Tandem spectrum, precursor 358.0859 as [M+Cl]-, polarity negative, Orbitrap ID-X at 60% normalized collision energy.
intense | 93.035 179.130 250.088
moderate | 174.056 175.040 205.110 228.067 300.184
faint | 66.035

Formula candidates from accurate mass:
C12H23ClN3O3P (-0.2 ppm), C16H18FNO5 (-1.2 ppm), C19H17NO4 (+2.3 ppm), C17H22FNS2 (-3.9 ppm), C11H21N3O6S (+4.3 ppm); 25 CHNOPSFCl formulas within 5 ppm
Provide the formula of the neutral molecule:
C19H17NO4
Which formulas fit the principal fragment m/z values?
250.088 C16H12NO2-, 228.067 C13H10NO3-, 93.035 C6H5O-
Molecular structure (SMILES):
c1cc(NC(=O)C(C)Oc2ccccc2)cc2oc(=O)cc(C)c12
